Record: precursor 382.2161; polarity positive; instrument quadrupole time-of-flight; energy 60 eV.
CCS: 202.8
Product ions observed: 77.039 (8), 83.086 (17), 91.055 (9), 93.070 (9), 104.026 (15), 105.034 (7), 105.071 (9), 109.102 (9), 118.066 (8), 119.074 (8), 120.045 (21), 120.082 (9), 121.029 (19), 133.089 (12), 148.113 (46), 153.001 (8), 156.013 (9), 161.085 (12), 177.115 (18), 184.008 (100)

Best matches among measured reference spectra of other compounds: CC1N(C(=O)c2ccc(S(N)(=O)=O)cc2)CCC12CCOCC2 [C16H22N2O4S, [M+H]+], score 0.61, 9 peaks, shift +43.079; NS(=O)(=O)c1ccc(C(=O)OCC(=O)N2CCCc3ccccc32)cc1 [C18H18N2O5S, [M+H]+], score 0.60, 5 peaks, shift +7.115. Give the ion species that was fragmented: [M+H]+. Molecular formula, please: C19H31N3O3S. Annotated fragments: 184.008 C7H6NO3S+, 177.115 C11H15NO+, 161.085 C10H11NO+, 148.113 C10H14N+, 83.086 C6H11+. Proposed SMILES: CCN(CC)C(=O)c1ccc(S(=O)(=O)NC(CN)C2CCCCC2)cc1.
